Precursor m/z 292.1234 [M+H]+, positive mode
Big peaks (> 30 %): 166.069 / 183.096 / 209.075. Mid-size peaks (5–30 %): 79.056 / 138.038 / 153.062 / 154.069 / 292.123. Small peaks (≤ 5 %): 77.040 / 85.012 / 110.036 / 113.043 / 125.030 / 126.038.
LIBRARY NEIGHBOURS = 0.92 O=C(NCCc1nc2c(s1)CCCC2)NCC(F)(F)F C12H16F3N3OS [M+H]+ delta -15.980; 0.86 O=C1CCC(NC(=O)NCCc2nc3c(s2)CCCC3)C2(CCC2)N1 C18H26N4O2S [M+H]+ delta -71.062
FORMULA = C13H17N5OS
FRAGMENTS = 209.075 C10H13N2OS+, 183.096 C9H15N2S+, 166.069 C9H12NS+
SMILES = O=C(NCCc1nc2c(s1)CCCC2)Nc1cn[nH]c1
INSTRUMENT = Bruker timsTOF Pro 2
COLLISION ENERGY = stepped 20/40/60 eV
CCS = 171.3
